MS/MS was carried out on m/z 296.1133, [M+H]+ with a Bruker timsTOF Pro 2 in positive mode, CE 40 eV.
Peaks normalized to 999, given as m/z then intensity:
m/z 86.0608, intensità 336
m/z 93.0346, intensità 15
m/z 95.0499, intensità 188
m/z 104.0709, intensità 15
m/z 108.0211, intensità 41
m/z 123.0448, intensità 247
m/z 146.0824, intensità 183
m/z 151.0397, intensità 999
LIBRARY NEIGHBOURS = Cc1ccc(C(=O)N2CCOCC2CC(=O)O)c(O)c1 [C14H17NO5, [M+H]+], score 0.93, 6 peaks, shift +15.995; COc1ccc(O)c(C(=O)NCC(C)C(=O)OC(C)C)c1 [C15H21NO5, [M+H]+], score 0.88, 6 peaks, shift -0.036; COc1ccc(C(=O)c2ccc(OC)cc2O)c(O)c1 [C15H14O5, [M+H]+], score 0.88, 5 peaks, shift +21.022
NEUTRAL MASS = 295.1056
FORMULA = C14H17NO6
PRECURSOR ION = C14H18NO6+
SMILES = COc1ccc(O)c(C(=O)N2CCOCC2CC(=O)O)c1
